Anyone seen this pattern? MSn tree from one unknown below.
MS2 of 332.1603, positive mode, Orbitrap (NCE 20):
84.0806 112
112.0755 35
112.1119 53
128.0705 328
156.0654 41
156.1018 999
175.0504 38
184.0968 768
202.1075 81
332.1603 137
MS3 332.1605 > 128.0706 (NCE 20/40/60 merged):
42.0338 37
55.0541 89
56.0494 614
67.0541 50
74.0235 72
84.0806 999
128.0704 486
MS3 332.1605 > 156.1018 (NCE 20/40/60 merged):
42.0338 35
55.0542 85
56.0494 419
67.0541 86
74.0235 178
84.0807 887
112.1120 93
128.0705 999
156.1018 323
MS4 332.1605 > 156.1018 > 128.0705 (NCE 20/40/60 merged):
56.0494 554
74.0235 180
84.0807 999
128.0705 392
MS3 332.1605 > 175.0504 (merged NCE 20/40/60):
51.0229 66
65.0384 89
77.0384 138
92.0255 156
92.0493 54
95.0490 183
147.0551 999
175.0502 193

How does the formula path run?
C17H22N3O4+ -(C11H12N2O2)-> C6H10NO2+
C17H22N3O4+ -(C9H8N2O2)-> C8H14NO2+ -(C2H4)-> C6H10NO2+
C17H22N3O4+ -(C8H15NO2)-> C9H7N2O2+
Adduct: [M+H]+
Formula: C17H21N3O4
Smiles: CCOC(=O)C1CCN(c2nc(-c3ccc(OC)cc3)no2)CC1
